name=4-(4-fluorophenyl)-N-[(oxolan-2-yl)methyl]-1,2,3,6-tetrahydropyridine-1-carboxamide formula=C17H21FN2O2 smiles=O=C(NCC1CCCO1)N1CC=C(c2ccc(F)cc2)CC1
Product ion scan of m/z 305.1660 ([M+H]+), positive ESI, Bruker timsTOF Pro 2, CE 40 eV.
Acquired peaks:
moz=127.055 | abundance=7 | annotation=C10H7+
moz=133.045 | abundance=7 | annotation=C9H6F+
moz=135.061 | abundance=5 | annotation=C9H8F+
moz=141.071 | abundance=6
moz=145.045 | abundance=6 | annotation=C10H6F+
moz=146.053 | abundance=100 | annotation=C10H7F+
moz=147.061 | abundance=59 | annotation=C10H8F+
moz=159.062 | abundance=6 | annotation=C11H8F+
moz=161.077 | abundance=75 | annotation=C11H10F+
moz=172.051 | abundance=6
moz=175.056 | abundance=32 | annotation=C11H8FO+
moz=176.087 | abundance=2 | annotation=C11H11FN+
moz=204.083 | abundance=7 | annotation=C12H11FNO+
CCS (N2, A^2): 176.4
